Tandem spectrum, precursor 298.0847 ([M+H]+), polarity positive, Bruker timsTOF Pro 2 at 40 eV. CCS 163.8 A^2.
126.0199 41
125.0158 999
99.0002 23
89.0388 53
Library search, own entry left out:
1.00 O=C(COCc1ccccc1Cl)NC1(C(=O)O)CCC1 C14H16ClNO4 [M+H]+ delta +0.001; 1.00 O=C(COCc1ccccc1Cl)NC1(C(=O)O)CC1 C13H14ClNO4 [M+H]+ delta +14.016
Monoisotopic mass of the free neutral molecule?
297.0768
Which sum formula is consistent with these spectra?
C14H16ClNO4
Best-matching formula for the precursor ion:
C14H17ClNO4+
Major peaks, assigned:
125.0158 C7H6Cl+, 89.0388 C7H5+
Diagnostic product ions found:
125.0158 = chlorobenzyl
Structure, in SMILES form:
C(=O)(COCc1ccccc1Cl)N1CCCC1C(=O)O
Compound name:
1-{2-[(2-chlorophenyl)methoxy]acetyl}pyrrolidine-2-carboxylic acid
